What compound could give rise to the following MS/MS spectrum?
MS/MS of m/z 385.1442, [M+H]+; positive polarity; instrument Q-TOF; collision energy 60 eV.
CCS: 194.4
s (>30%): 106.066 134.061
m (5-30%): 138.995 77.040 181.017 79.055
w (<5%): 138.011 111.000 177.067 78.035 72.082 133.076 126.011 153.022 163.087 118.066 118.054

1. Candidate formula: C20H21ClN4O2
2. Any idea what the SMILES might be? Cc1ccncc1CC(=O)N(Cc1nnc(-c2ccccc2Cl)o1)C(C)C
